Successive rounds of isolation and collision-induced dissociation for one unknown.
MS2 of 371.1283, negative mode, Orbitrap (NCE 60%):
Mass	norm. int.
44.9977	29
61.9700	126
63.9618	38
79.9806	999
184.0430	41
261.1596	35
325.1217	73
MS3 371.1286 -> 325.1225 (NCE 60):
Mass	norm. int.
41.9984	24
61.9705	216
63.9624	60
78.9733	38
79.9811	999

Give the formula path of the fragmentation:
C16H23N2O6S- -(CH2O2)-> C15H21N2O4S-
{"adduct": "[M+HCOO]-", "formula": "C15H22N2O4S", "smiles": "C1COCCCC1NC(=O)c1cc(C)c(C)c(S(N)(=O)=O)c1"}
